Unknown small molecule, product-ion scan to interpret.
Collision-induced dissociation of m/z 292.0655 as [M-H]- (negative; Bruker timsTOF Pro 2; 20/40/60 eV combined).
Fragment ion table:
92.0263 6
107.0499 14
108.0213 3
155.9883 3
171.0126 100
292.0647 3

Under [M-H]-, neutral M equals 292.0655 + 1.0073 = 293.0728 Da.
41 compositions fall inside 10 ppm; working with C14H15NO4S (+2.0 ppm; RDBE 8).
Fragment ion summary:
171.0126 C7H7O3S-, loss of C7H7NO
155.9883 C6H4O3S-, loss of C8H10NO
107.0499 C7H7O-, loss of C7H7NO3S
92.0263 C6H4O-, loss of C8H10NO3S
Q: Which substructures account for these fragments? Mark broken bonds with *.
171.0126 *S(=O)(=O)c1ccc(OC)cc1
155.9883 *Oc1ccc(S(*)(=O)=O)cc1
Structure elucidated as COc1ccc(S(=O)(=O)Nc2ccc(C)cc2O)cc1; its formula is C14H15NO4S.
